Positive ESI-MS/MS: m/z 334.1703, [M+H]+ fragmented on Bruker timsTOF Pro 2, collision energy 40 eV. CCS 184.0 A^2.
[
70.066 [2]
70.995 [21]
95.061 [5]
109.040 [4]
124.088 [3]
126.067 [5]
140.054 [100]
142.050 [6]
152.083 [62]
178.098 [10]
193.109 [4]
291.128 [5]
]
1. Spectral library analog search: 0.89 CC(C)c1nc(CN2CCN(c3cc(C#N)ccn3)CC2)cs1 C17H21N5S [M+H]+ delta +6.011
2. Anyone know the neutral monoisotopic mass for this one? 333.1623
3. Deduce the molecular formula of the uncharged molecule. C16H23N5OS
4. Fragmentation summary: 291.128 C14H19N4OS+, 178.098 C9H12N3O+, 152.083 C7H10N3O+, 140.054 C7H10NS+, 95.061 C5H7N2+
5. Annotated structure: COc1ccnc(N2CCN(Cc3csc(C(C)C)n3)CC2)n1
